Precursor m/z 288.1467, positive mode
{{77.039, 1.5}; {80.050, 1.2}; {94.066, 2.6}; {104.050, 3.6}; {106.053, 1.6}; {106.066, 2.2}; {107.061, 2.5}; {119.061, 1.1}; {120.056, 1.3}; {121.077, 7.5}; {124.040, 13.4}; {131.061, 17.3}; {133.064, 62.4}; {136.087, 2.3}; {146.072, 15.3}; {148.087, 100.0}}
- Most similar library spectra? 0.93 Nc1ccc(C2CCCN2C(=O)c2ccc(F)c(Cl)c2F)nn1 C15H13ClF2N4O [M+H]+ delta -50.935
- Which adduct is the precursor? [M+H]+
- Top-ranked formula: C14H17N5O2
- Which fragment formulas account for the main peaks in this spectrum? 148.087 C8H10N3+, 146.072 C8H8N3+, 131.061 C8H7N2+, 124.040 C6H6NO2+, 121.077 C7H9N2+, 104.050 C7H6N+
- Candidate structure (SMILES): CCc1ocnc1C(=O)N1CCCC1c1ccc(N)nn1
- MS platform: Bruker timsTOF Pro 2
- Collision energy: 40 eV
